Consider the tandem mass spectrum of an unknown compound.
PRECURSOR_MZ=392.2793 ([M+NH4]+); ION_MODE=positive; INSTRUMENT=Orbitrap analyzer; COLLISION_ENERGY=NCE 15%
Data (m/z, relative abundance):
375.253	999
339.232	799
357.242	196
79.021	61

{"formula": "C23H34O4", "groups": "lactone; alcohol; steroid-type tetracycle", "smiles": "CC12CCC(O)CC1CCC1C2CCC2(C)C(C3=CC(=O)OC3)CCC12O", "name": "Uzarigenin"}
